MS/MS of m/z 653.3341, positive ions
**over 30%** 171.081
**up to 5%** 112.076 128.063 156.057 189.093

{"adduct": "[2M+H]+", "neutral_mass": "326.1630", "formula": "C19H22N2O3", "fragments": "171.081 C12H11O+", "rdbe": "10", "smiles": "COc1cc(CNC(=O)C2CC(C)CC(=O)N2)cc2ccccc12", "instrument": "Bruker timsTOF Pro 2", "collision_energy": "60 eV", "ccs": "240.0"}
